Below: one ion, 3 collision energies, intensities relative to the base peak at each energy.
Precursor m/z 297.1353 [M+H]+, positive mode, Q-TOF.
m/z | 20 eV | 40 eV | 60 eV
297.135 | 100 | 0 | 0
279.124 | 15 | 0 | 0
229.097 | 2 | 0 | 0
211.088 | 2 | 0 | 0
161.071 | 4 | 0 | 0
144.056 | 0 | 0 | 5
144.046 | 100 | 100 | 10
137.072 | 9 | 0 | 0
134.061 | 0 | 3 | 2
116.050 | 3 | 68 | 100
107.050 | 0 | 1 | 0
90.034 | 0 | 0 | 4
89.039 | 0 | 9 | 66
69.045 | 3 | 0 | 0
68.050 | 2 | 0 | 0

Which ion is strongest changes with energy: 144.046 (C9H6NO+) at the low end, 116.050 (C8H6N+) at the high end.
Q: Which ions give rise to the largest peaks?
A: 279.124 C16H15N4O+, 144.046 C9H6NO+, 116.050 C8H6N+, 89.039 C7H5+
Q: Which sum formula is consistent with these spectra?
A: C16H16N4O2
Q: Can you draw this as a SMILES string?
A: N#CCc1cccc(C(=O)NC2CC(O)C2n2cccn2)c1
Q: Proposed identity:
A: 3-(cyanomethyl)-N-[(1S,2R,3R)-3-hydroxy-2-(1H-pyrazol-1-yl)cyclobutyl]benzamide
